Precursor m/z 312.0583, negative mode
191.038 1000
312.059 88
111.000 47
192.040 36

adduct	[M-H]-
neutral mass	313.0652
candidate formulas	C13H16ClN3O2S (+1.3 ppm), C16H9F2N3O2 (-2.3 ppm), C22H7N3 (+5.0 ppm), C14H17ClNO3P (+6.8 ppm); 63 CHNOPSFCl formulas within 10 ppm
formula	C13H16ClN3O2S
groups	sulfonamide, benzene ring, imidazole, aryl chloride
smiles	CCS(=O)(=O)NCC(c1ccc(Cl)cc1)n1ccnc1
instrument	Bruker timsTOF Pro 2
collision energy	20 eV
ccs	241.3
